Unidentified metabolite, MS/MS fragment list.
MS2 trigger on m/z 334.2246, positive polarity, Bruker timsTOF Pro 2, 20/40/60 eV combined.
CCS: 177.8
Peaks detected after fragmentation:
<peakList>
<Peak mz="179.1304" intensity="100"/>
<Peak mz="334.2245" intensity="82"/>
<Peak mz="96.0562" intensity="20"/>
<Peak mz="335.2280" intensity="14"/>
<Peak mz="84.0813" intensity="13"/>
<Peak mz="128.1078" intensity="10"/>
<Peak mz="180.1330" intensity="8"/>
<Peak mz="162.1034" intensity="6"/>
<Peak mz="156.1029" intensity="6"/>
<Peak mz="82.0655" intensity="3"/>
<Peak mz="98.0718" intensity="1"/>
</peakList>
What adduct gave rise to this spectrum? [M+H]+. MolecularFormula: C17H27N5O2. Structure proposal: CC(NC(=O)C(C)(C)C)C(=O)N1CCC(Nc2cccnn2)CC1. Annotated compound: 2,2-dimethyl-N-(1-oxo-1-{4-[(pyridazin-3-yl)amino]piperidin-1-yl}propan-2-yl)propanamide.
